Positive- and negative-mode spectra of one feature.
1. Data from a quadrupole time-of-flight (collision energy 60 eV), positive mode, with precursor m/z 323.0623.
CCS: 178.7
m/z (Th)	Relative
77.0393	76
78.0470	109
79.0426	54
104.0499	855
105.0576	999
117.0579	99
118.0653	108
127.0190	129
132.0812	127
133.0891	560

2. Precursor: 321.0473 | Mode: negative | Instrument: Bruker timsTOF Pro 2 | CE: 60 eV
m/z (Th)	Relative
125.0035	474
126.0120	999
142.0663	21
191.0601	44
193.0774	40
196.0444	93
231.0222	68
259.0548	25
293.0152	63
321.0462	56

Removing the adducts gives 322.0550 from 323.0623 as [M+H]+, 322.0546 from 321.0473 as [M-H]-.
Elemental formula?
C15H15ClN2O2S
Identify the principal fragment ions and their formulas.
from the [M-H]- precursor, 293.0152 C13H10ClN2O2S-; 196.0444 C9H10NO2S-; 126.0120 C6H5ClN-
Give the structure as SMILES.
O=S(=O)(Nc1cccc(Cl)c1)c1ccc2c(c1)CCCN2
